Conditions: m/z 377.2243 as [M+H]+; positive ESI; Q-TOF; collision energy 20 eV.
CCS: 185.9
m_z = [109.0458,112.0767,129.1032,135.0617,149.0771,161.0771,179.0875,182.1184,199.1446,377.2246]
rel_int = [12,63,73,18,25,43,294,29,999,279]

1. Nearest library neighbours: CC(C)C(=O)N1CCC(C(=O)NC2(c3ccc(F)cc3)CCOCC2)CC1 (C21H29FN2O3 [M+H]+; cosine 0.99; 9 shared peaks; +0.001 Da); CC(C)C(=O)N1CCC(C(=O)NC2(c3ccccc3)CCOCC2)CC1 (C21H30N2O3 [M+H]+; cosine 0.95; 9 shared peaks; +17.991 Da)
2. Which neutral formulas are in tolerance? C21H29FN2O3 (+2.1 ppm), C19H26F2N6 (-4.5 ppm), C16H32N4O4S (+6.9 ppm); 44 CHNOPSFCl formulas within 10 ppm
3. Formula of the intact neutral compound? C21H29FN2O3
4. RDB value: 8
5. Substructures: amide; benzene ring; piperidine; aryl fluoride
6. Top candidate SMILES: CC(C)C(=O)N1CCC(C(=O)NC2(c3cccc(F)c3)CCOCC2)CC1
